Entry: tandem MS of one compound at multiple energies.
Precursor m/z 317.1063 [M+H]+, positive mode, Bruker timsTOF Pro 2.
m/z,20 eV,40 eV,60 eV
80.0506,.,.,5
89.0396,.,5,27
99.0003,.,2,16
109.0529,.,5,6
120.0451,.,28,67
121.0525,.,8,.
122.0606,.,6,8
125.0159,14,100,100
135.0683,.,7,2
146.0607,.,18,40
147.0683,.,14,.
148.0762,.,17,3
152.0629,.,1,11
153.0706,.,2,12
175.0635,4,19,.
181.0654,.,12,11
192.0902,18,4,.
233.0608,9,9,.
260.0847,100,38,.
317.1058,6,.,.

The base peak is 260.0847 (C15H15ClNO+) when the collision energy is low and 125.0159 (C7H6Cl+) when it is high.
Question: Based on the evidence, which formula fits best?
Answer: C17H17ClN2O2
Question: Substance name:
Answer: 3-({2-[(3-chlorophenyl)methoxy]phenyl}amino)pyrrolidin-2-one
Question: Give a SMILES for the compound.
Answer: O=C1NCCC1Nc1ccccc1OCc1cccc(Cl)c1
